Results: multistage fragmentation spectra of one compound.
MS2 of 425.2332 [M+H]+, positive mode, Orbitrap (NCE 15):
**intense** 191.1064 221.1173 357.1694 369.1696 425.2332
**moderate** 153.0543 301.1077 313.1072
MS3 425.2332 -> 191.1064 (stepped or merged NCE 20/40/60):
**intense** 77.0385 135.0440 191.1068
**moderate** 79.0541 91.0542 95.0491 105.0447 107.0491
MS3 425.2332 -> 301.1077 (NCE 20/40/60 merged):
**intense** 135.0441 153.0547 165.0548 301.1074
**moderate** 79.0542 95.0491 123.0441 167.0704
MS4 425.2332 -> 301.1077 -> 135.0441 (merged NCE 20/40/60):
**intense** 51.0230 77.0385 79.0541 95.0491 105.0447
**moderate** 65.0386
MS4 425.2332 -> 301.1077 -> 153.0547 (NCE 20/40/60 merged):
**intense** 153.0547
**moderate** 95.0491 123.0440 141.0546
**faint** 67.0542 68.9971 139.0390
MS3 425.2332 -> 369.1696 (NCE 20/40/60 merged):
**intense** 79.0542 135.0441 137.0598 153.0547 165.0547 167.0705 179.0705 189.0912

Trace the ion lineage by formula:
C26H33O5+ -(C14H18O3)-> C12H15O2+
C26H33O5+ -(C9H16)-> C17H17O5+ -(C9H10O3)-> C8H7O2+
C26H33O5+ -(C9H16)-> C17H17O5+ -(C9H8O2)-> C8H9O3+
C26H33O5+ -(C4H8)-> C22H25O5+
- Identify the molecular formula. C26H32O5
- Based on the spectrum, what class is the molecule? Isoflavonoids / O-methylated isoflavonoids
- Identify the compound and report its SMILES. C(C)(C)=CCc1c(O)ccc(C2COc3cc(O)c(CC=C(C)C)c(OC)c3C2)c1O
- What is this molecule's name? Licoricidin
